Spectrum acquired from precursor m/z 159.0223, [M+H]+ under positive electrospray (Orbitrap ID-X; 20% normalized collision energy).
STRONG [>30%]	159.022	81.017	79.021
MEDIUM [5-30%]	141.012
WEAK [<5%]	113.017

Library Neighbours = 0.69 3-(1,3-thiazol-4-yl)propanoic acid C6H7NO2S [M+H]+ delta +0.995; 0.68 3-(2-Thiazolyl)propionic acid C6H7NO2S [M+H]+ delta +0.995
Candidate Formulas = C5H6N2O2S (+0.2 ppm), C4H8ClFO3 (+2.7 ppm), C3H8FO4P (+3.8 ppm)
Formula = C5H6N2O2S
Precursor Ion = C5H7N2O2S+
Fragments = 141.012 C5H5N2OS+
Rdbe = 4
Smiles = CNc1nc(C(=O)O)cs1
